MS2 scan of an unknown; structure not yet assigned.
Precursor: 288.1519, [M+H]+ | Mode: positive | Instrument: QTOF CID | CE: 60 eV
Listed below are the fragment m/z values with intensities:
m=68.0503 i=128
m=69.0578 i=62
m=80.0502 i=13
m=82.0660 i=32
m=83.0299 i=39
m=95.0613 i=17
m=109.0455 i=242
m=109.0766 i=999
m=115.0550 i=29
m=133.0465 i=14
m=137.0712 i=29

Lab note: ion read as [M+H]+, so M = 288.1519 - 1.0073 = 287.1446 Da.
Formula: C16H18FN3O, +4.3 ppm, RDBE 9 (one of 17 candidates at 10 ppm).
Fragment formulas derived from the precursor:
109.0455 C7H6F+, loss of C9H13N3O; fluorobenzyl
82.0660 C5H8N+, loss of C11H11FN2O
69.0578 C4H7N+, loss of C12H12FN2O
68.0503 C4H6N+, loss of C12H13FN2O
Which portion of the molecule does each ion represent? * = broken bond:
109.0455 *C(*)c1ccccc1F
Solution: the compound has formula C16H18FN3O and SMILES Cc1n[nH]c(C)c1CC(=O)N1CC(c2ccccc2F)C1.
